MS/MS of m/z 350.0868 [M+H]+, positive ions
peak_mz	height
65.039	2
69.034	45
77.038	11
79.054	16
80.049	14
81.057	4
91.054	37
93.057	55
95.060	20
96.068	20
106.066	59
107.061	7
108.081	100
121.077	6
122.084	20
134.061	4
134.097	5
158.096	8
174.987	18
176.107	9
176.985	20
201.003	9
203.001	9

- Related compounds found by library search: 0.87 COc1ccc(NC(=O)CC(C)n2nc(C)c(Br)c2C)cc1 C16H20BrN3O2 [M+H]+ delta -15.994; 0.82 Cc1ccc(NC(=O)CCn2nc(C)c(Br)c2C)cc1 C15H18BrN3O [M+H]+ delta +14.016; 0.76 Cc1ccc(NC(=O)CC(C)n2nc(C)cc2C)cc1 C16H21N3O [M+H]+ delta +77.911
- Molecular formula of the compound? C16H20BrN3O
- Peak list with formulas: 108.081 C7H10N+, 106.066 C7H8N+, 93.057 C6H7N+, 91.054 C7H7+, 69.034 C4H5O+
- SMILES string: Cc1ccc(NC(=O)CC(C)n2nc(C)c(Br)c2C)cc1
- Which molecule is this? 3-(4-bromo-3,5-dimethyl-1H-pyrazol-1-yl)-N-(4-methylphenyl)butanamide
- Instrument: Bruker timsTOF Pro 2
- Which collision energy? 60 eV
- Collision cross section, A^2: 178.7
